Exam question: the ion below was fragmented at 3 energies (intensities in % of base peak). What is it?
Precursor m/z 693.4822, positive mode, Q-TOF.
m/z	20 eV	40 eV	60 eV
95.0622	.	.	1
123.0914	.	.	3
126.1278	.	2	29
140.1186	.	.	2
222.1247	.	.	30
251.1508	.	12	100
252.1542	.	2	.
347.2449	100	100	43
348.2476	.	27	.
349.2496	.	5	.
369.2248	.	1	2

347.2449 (C19H31N4O2+) is most intense at low collision energy but is overtaken by 251.1508 (C12H19N4O2+) at high collision energy.
ADDUCT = [2M+H]+
FRAGMENTS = 347.2449 C19H31N4O2+, 251.1508 C12H19N4O2+, 222.1247 C11H16N3O2+, 126.1278 C8H16N+
FORMULA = C19H30N4O2
SMILES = Cc1[nH]ncc1CCCNC(=O)C1CC(=O)N(C2CCC(C)CC2)C1
